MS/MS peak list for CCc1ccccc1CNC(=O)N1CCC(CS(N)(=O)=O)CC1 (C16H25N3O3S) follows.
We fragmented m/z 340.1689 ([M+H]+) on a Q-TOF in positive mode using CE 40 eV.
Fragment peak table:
[(79.055; 4) = C6H7+,(81.071; 9) = C6H9+,(82.066; 13) = C5H8N+,(91.055; 21) = C7H7+,(95.050; 4) = C6H7O+,(98.097; 38) = C6H12N+,(103.055; 4) = C8H7+,(104.062; 3) = C8H8+,(106.066; 3) = C7H8N+,(117.070; 17) = C9H9+,(119.086; 100) = C9H11+,(124.076; 11) = C7H10NO+,(162.059; 13) = C6H12NO2S+,(179.086; 30),(188.038; 3) = C7H10NO3S+,(205.065; 9)]
